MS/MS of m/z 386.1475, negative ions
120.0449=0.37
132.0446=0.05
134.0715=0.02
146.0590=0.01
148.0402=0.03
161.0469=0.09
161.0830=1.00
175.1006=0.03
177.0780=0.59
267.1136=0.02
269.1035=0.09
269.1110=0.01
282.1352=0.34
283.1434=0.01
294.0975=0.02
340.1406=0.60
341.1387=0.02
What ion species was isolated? [M+HCOO]-
Which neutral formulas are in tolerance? C17H19N5O3 (+1.5 ppm), C11H24ClN5O5 (+7.9 ppm), C12H17F2N9O (-9.1 ppm); 44 CHNOPSFCl formulas within 10 ppm
So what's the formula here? C17H19N5O3
Best-matching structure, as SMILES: C(CC)c1cc(Oc2ccc(OCC(=O)NC)cc2)n2ncnc2n1
Instrument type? Bruker timsTOF Pro 2
Which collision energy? stepped 20/40/60 eV
CCS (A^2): 200.2
